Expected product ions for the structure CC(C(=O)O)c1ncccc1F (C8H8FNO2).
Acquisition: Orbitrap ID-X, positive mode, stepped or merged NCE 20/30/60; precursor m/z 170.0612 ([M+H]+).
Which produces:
51.023 5
71.029 5
76.018 3 C5H2N+
84.037 2
95.049 5
96.025 4 C5H3FN+
96.045 3
97.045 3
98.040 5 C5H5FN+
104.050 7 C7H6N+
114.035 11
124.055 100 C7H7FN+
142.066 22 C7H9FNO+
152.050 4 C8H7FNO+
170.061 8 C8H9FNO2+
